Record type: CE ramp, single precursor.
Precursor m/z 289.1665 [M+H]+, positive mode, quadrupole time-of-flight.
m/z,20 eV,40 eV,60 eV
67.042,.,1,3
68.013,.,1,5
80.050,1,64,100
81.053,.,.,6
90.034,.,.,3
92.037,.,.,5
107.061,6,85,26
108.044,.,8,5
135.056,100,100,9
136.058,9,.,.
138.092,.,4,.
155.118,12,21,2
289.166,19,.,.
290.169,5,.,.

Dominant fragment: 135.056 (C7H7N2O+) at low energy, 80.050 (C5H6N+) at high energy.
Fragments	155.118 C8H15N2O+; 135.056 C7H7N2O+; 107.061 C6H7N2+; 80.050 C5H6N+
Formula	C15H20N4O2
Smiles	CN1CC2C(CCCN2C(=O)c2c[nH]nc2C2CC2)C1=O
Name	(4aR,7aS)-1-(3-cyclopropyl-1H-pyrazole-4-carbonyl)-6-methyl-octahydro-1H-pyrrolo[3,4-b]pyridin-5-one
